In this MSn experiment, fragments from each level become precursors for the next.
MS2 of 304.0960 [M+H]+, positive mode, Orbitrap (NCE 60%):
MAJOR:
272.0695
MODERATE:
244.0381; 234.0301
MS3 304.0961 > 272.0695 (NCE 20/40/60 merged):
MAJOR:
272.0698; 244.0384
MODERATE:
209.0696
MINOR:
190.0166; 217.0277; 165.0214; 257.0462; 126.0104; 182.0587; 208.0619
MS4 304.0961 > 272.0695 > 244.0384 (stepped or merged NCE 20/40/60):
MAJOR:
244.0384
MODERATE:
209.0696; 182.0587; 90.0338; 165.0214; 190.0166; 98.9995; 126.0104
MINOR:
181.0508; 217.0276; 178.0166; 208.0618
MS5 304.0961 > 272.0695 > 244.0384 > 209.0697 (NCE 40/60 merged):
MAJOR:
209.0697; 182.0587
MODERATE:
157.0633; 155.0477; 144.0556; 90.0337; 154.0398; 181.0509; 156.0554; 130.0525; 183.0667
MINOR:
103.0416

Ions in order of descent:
C14H15ClN5O+ -(CH4O)-> C13H11ClN5+ -(C2H4)-> C11H7ClN5+ -(Cl)-> C11H7N5+
{"formula": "C14H14ClN5O", "smiles": "CCn1cnc2c(Nc3cc(Cl)ccc3OC)ncnc21"}
